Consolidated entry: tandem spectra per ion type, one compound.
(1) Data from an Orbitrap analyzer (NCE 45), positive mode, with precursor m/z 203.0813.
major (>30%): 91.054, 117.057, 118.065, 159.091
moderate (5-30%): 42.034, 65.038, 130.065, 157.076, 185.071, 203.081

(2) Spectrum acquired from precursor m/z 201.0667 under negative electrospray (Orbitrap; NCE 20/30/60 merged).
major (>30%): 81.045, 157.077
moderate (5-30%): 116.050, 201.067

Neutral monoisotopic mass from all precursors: 202.0740 from 203.0813 as [M+H]+; 202.0740 from 201.0667 as [M-H]-.
Q: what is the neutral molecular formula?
C11H10N2O2
Main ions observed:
from the [M+H]+ precursor, 185.071 C11H9N2O+; 159.091 C10H11N2+; 157.076 C10H9N2+
What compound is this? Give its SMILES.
c1(-n2ccc(C)n2)cccc(C(=O)O)c1
Identify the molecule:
3-(3-methyl-1H-pyrazol-1-yl)benzoic acid
